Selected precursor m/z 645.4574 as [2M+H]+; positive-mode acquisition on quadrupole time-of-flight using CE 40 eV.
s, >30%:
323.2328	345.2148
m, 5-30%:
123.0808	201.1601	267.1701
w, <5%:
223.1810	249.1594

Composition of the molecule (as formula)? C18H30N2O3
Peak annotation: 323.2328 C18H31N2O3+; 267.1701 C14H23N2O3+; 249.1594 C14H21N2O2+; 201.1601 C10H21N2O2+; 123.0808 C8H11O+
What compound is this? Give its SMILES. CC(C)COC(=O)N1CCCN(C(=O)C2C3CCCCC32)CC1
Common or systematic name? 2-methylpropyl 4-{bicyclo[4.1.0]heptane-7-carbonyl}-1,4-diazepane-1-carboxylate
